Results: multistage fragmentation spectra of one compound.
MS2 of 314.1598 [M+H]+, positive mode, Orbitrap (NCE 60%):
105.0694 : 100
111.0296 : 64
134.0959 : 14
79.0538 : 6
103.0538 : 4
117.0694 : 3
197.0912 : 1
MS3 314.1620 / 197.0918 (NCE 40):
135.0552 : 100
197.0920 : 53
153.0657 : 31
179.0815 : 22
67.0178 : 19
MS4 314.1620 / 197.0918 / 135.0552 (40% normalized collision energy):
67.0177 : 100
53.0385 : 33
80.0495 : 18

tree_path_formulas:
C16H20N5O2+, minus C9H9 gives C7H11N5O2+
FORMULA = C16H19N5O2
SMILES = CC(C)n1ncnc1N1C(=O)CN(CCc2ccccc2)C1=O
NAME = 1-(2-phenylethyl)-3-[1-(propan-2-yl)-1H-1,2,4-triazol-5-yl]imidazolidine-2,4-dione
